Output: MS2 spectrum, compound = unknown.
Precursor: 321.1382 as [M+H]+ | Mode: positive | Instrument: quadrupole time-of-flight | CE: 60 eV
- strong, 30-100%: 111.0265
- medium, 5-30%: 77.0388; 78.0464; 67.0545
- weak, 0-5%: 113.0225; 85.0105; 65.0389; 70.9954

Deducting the [M+H]+ adduct from the precursor gives 321.1382 - 1.0073 = 320.1309 Da.
Formula: C15H20N4O2S, +0.7 ppm, RDBE 8 (one of 47 candidates at 10 ppm).
Subformula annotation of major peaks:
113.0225 C3H3N3O2+, loss of C12H18NS
111.0265 C6H7S+, loss of C9H14N4O2
78.0464 C6H6+, loss of C9H15N4O2S
77.0388 C6H5+, loss of C9H16N4O2S
67.0545 C5H7+, loss of C10H14N4O2S
Substructures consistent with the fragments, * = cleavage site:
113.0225 *OC(=O)c1cn(*)nn1
111.0265 *Cc1ccc(C)s1
Best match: COC(=O)c1cn(C2CCN(Cc3ccc(C)s3)CC2)nn1 [C15H20N4O2S]
